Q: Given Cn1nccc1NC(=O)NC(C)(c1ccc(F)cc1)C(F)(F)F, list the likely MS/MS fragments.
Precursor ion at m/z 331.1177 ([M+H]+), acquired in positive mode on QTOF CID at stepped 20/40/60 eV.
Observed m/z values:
81.0448=10
83.0480=9
96.0559=4
98.0715=100
124.0509=78
331.1178=53
